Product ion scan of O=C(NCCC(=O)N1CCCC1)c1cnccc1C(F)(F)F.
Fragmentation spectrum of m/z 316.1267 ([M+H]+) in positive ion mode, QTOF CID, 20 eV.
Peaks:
> 72.0814:546
> 126.0919:726
> 174.0167:143
> 191.0433:58
> 203.0432:200
> 245.0538:999
> 298.1159:25
> 316.1273:999
Ion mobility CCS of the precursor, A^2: 167.7
